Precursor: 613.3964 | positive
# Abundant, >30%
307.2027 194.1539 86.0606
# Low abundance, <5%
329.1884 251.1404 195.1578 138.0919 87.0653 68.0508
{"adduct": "[2M+H]+", "neutral_mass": "306.1943", "formula": "C17H26N2O3", "fragments": "307.2027 C17H27N2O3+, 194.1539 C12H20NO+, 138.0919 C8H12NO+, 86.0606 C4H8NO+", "groups": "amide, alcohol, secondary amine, benzene ring, pyrrolidine", "smiles": "CC(C)(C)c1ccc(OCCNC(=O)C2CC(O)CN2)cc1", "instrument": "Bruker timsTOF Pro 2", "collision_energy": "60 eV", "ccs": "246.8"}
